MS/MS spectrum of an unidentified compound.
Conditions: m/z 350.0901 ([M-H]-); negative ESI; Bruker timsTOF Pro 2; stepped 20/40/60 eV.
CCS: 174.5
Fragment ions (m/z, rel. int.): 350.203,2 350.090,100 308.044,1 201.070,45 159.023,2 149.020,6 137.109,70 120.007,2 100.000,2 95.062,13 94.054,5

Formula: C12H16F3N5O2S
In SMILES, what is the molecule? Cc1nn(C(C)C)c(C)c1S(=O)(=O)Nc1cc(C(F)(F)F)n[nH]1
Common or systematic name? 3,5-dimethyl-1-(propan-2-yl)-N-[3-(trifluoromethyl)-1H-pyrazol-5-yl]-1H-pyrazole-4-sulfonamide
